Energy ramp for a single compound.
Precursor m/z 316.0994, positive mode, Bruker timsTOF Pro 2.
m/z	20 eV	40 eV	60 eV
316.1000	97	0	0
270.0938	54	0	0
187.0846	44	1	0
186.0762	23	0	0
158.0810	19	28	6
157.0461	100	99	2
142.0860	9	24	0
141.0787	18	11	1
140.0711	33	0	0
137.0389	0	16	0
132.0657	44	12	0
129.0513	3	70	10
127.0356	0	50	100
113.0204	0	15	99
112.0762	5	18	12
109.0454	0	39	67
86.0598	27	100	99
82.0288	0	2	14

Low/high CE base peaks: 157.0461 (C8H7F2O+) / 127.0356 (C7H5F2+).
ADDUCT	[M+H]+
FRAGMENTS	270.0938 C13H14F2NO3+; 187.0846 C8H13NO4+; 186.0762 C8H12NO4+; 158.0810 C7H12NO3+; 157.0461 C8H7F2O+; 142.0860 C7H12NO2+; 141.0787 C7H11NO2+; 140.0711 C7H10NO2+
FORMULA	C14H15F2NO5
SMILES	CC(Oc1ccc(F)c(F)c1)C(=O)N1CCOC(C(=O)O)C1
